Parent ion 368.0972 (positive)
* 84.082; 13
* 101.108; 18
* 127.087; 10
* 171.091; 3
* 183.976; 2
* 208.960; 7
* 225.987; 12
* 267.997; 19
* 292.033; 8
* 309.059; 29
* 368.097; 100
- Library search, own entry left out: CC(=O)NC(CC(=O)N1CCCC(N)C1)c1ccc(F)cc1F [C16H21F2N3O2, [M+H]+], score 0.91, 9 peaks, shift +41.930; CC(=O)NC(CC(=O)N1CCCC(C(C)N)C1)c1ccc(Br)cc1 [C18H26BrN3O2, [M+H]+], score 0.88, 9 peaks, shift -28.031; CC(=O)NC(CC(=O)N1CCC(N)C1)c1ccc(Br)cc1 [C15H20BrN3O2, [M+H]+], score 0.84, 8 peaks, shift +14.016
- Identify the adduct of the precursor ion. [M+H]+
- Neutral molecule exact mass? 367.0895
- What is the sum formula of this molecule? C16H22BrN3O2
- Formula, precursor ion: C16H23BrN3O2+
- For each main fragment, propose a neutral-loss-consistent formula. 309.059 C14H18BrN2O+, 267.997 C11H11BrNO2+, 225.987 C9H9BrNO+, 101.108 C5H13N2+, 84.082 C5H10N+
- Are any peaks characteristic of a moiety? 84.082 = tetrahydropyridinium (piperidine type)
- Candidate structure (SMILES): CC(=O)NC(CC(=O)N1CCCC(N)C1)c1ccc(Br)cc1
- Instrument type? Bruker timsTOF Pro 2
- Which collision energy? 20 eV
- Collision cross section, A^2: 183.3
